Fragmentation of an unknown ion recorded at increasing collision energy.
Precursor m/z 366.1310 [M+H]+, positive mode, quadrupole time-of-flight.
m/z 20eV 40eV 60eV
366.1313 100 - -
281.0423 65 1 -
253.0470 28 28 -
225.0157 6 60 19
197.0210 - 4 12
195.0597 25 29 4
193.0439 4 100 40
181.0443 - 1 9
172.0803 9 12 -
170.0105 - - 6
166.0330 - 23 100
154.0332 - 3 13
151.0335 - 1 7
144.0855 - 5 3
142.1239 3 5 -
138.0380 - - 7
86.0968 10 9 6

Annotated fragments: 281.0423 C12H13N2O2S2+, 253.0470 C11H13N2OS2+, 225.0157 C9H9N2OS2+, 197.0210 C8H9N2S2+, 195.0597 C9H11N2OS+, 193.0439 C9H9N2OS+, 172.0803 C8H14NOS+, 154.0332 C7H8NOS+. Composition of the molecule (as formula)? C17H23N3O2S2. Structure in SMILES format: Cc1sc2nc(CSC(C)C(=O)N3CCCCC3)[nH]c(=O)c2c1C. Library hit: 5,6-dimethyl-2-({[1-oxo-1-(piperidin-1-yl)propan-2-yl]sulfanyl}methyl)-3H,4H-thieno[2,3-d]pyrimidin-4-one.
